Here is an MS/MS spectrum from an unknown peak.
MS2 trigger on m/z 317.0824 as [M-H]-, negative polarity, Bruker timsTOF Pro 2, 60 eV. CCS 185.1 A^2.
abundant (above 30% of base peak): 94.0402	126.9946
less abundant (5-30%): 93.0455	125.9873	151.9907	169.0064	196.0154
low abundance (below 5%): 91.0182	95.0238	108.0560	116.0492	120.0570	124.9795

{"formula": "C15H15ClN4O2", "smiles": "O=C(c1ccc(Cl)cc1O)N1CCN(c2cnccn2)CC1", "name": "5-chloro-2-[4-(pyrazin-2-yl)piperazine-1-carbonyl]phenol"}
